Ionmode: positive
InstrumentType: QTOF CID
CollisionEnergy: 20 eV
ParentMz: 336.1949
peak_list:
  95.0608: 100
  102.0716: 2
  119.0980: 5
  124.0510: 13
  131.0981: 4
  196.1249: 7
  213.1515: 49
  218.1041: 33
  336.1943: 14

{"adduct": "[M+H]+", "formula": "C15H22FN7O", "smiles": "Cn1cc(CN2CC(F)CC2CNC(=O)Nc2ccnn2C)cn1"}
